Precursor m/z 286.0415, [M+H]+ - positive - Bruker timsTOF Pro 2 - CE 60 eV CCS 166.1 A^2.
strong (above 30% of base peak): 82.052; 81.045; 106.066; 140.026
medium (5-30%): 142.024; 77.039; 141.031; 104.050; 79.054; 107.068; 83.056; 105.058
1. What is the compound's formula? C11H12ClN3O2S
2. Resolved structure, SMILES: Cc1ccc(NS(=O)(=O)c2cnn(C)c2)cc1Cl
